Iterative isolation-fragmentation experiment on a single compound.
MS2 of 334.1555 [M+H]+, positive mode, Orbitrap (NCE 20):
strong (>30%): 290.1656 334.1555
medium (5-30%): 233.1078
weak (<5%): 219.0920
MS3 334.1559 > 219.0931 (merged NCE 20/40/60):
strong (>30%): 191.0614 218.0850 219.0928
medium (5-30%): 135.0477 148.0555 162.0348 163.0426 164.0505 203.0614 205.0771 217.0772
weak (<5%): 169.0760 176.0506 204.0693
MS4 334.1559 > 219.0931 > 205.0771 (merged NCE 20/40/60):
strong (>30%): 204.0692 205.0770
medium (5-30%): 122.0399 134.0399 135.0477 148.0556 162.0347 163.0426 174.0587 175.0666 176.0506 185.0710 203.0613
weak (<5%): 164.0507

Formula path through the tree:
C17H21FN3O3+ -(C5H9NO2)-> C12H12FN2O+ -(CH2)-> C11H10FN2O+
So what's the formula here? C17H20FN3O3
Class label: Quinoline carboxylic acids
Which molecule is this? Pefloxacin
Candidate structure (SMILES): CCn1cc(C(=O)O)c(=O)c2cc(F)c(N3CCN(C)CC3)cc21
